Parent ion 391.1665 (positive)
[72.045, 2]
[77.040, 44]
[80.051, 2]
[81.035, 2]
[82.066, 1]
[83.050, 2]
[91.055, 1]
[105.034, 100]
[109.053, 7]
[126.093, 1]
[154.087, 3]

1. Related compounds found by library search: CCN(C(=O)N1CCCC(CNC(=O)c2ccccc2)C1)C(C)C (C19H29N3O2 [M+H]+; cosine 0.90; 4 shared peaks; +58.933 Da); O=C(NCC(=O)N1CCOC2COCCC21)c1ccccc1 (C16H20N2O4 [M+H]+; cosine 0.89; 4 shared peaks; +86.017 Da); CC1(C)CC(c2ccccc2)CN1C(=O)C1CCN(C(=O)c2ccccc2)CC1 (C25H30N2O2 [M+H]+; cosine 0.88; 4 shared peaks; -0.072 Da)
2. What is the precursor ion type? [M+H]+
3. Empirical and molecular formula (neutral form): C23H22N2O4
4. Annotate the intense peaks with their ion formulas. 109.053 C6H7NO+, 105.034 C7H5O+, 77.040 C6H5+
5. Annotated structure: C(=O)(C(NC(=O)c1ccccc1)c1ccccc1)N1CCOC(c2ccco2)C1
6. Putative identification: N-{2-[2-(furan-2-yl)morpholin-4-yl]-2-oxo-1-phenylethyl}benzamide
7. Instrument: Bruker timsTOF Pro 2
8. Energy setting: 60 eV
9. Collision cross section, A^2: 192.4
